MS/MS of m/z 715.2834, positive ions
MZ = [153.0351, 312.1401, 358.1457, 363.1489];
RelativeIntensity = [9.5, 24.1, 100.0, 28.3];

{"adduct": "[2M+H]+", "formula": "C20H20FNO4", "fragments": "153.0351 C8H6FO2+", "rdbe": "11", "smiles": "OC(=O)C1(c2ccccc2)CCN(C(=O)c2cccc(OC)c2F)CC1", "instrument": "Bruker timsTOF Pro 2", "collision_energy": "40 eV", "ccs": "272.4"}
